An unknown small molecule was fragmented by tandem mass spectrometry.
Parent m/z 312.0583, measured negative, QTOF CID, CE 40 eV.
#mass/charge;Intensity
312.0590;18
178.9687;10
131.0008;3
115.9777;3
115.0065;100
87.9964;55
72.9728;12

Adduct [M-H]- -> M = 312.0583 + 1.0073 = 313.0656 Da
For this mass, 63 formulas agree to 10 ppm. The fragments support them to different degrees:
C13H16ClN3O2S +1.3 ppm, 100%
C12H16N3O3PS +1.8 ppm, 100%
C10H15Cl2F2N5 -5.4 ppm, 100%
C13H16ClN3O2S and C10H15Cl2F2N5 explain the fragments about equally well. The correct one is C13H16ClN3O2S (+1.3 ppm, RDBE 7).
Which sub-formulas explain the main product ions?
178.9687 C4H4ClN2O2S-, loss of C9H11N
115.0065 C4H4ClN2-, loss of C9H11NO2S
Substructure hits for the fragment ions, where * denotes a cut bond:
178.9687 *S(=O)(=O)c1c(Cl)cnn1C
115.0065 *c1c(Cl)cnn1C
Here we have 4-chloro-N-(2-ethyl-6-methylphenyl)-1-methyl-1H-pyrazole-5-sulfonamide, C13H16ClN3O2S, whose SMILES is c1(S(=O)(=O)Nc2c(C)cccc2CC)c(Cl)cnn1C.
Closely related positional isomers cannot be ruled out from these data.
